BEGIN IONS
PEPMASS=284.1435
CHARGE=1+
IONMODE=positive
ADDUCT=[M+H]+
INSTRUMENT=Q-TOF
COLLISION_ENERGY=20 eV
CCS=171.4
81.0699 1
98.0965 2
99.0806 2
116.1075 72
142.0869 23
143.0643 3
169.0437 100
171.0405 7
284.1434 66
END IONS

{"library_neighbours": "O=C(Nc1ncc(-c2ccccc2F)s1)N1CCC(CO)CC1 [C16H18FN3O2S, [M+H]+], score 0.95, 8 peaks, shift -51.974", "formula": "C13H21N3O2S", "fragments": "169.0437 C7H9N2OS+, 143.0643 C6H11N2S+, 142.0869 C7H12NO2+, 116.1075 C6H14NO+", "groups": "alcohol; urea; piperidine; thiazole", "smiles": "OCC1CCN(C(=O)Nc2nc(CCC)cs2)CC1"}
